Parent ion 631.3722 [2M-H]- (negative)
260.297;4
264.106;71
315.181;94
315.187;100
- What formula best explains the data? C17H24N4O2
- Resolved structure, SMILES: CCCC(=O)N1CCCC(C(=O)Nc2cnc(C3CC3)nc2)C1
- Instrument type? Bruker timsTOF Pro 2
- Energy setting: 40 eV
- CCS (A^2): 269.3
